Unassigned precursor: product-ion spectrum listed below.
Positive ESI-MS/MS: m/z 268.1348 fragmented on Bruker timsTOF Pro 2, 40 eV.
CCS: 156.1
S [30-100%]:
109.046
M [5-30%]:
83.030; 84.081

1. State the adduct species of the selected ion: [M+H]+
2. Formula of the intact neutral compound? C14H18FNO3
3. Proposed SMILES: Fc1ccccc1COC1CCCN(C(=O)CO)C1
4. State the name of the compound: 1-[(3S)-3-[(2-fluorophenyl)methoxy]piperidin-1-yl]-2-hydroxyethan-1-one
